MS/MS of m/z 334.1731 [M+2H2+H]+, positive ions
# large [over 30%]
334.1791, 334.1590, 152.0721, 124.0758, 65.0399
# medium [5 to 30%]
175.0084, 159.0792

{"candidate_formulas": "C15H18F3N3O2 (-1.8 ppm), C18H20FN3S (-5.1 ppm), C12H28ClN3OS2 (-5.2 ppm), C11H23NO10 (+7.1 ppm), C17H25Cl2NO (+9.7 ppm); 46 CHNOPSFCl formulas within 10 ppm", "formula": "C15H18F3N3O2", "fragments": "152.0721 C8H10NO2+, 124.0758 C7H10NO+", "smiles": "Cc1nc(C(F)(F)F)ccc1C(=O)N1CC2OCCN(C)C2C1", "instrument": "Bruker timsTOF Pro 2", "collision_energy": "20/40/60 eV combined", "ccs": "190.1"}
